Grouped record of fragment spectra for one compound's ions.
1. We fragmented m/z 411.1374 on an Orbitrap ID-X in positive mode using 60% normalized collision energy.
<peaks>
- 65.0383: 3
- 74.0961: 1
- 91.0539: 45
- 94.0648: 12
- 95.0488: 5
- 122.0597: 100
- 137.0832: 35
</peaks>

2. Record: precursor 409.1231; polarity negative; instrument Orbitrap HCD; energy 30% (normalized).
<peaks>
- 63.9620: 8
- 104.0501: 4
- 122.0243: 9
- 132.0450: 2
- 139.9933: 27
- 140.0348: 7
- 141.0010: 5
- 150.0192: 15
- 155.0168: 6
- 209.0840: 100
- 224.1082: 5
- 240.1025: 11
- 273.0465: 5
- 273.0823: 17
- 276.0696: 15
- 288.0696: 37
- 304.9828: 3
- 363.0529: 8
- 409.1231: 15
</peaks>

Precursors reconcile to 410.1301 from 411.1374 as [M+H]+; 410.1304 from 409.1231 as [M-H]-.
Q: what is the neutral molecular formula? C22H22N2O4S. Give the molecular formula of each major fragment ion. from the [M+H]+ precursor, 137.0832 C8H11NO+, 122.0597 C7H8NO+, 95.0488 C6H7O+, 94.0648 C6H8N+, 91.0539 C7H7+. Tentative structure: COc1ccccc1N(C)S(=O)(=O)c1ccc(C(=O)NCc2ccccc2)cc1.
